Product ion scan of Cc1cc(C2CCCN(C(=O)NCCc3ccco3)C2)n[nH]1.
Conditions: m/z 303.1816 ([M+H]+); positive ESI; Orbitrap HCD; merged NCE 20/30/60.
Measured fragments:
# Major [>30%]
136.0755 / 192.1132
# Moderate [5-30%]
94.0284 / 95.0600 / 113.0706 / 147.0914 / 149.1071 / 303.1825
